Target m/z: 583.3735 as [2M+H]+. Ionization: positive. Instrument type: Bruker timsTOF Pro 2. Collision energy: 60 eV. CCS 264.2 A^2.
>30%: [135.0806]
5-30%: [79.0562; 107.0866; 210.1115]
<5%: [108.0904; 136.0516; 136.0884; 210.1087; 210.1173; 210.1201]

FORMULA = C17H25NO3
FRAGMENTS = 210.1115 C11H16NO3+, 136.0884 C9H12O+, 135.0806 C9H11O+, 107.0866 C8H11+, 79.0562 C6H7+
SMILES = O=C(CNC(=O)C1C2C3CCC(C3)C12)OC1CCCCC1
